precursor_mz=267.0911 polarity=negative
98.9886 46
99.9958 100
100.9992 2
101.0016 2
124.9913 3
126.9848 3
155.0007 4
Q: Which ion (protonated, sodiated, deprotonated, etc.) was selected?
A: [M-H]-
Q: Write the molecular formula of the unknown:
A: C13H17ClN2O2
Q: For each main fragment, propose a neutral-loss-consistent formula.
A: 155.0007 C6H4ClN2O-, 99.9958 C4H3ClN-, 98.9886 C4H2ClN-
Q: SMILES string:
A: O=C(c1cc(Cl)c[nH]1)N(CC1CCOC1)C1CC1
Q: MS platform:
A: Bruker timsTOF Pro 2
Q: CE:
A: 60 eV
Q: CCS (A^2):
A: 163.1
